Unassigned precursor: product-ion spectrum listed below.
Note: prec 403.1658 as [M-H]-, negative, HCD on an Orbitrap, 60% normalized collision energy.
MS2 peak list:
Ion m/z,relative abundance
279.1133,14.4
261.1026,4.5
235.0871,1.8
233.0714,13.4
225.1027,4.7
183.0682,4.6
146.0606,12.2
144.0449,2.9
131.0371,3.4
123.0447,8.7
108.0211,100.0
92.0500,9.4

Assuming [M-H]-, what neutral mass results? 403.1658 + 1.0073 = 404.1731 Da.
Got 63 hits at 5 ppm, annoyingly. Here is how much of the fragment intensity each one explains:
C18H25N6O3P +1.2 ppm, 100%
C24H24N2O4 -1.3 ppm, 100%
C17H21FN8O3 +2.5 ppm, 100%
C17H24N8O2S -3.0 ppm, 100%
Equal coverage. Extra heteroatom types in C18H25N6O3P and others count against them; C24H24N2O4 stands (-1.3 ppm, RDBE 14).
With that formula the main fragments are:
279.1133 C17H15N2O2-, loss of C7H8O2
233.0714 C15H9N2O-, loss of C9H14O3
225.1027 C14H13N2O-, loss of C10H10O3
146.0606 C9H8NO-, loss of C15H15NO3
123.0447 C7H7O2-, loss of C17H16N2O2
108.0211 C6H4O2-, loss of C18H19N2O2
92.0500 C6H6N-, loss of C18H17NO4
Pieces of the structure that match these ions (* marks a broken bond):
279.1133 *C(C)C(=O)Nc1ccccc1C(=O)NCc1ccccc1
225.1027 *Nc1ccccc1C(=O)NCc1ccccc1
146.0606 *c1ccccc1NC(=O)C(*)C
123.0447 *Oc1ccc(OC)cc1
Annotation: COc1ccc(OC(C)C(=O)Nc2ccccc2C(=O)NCc2ccccc2)cc1, C24H24N2O4
The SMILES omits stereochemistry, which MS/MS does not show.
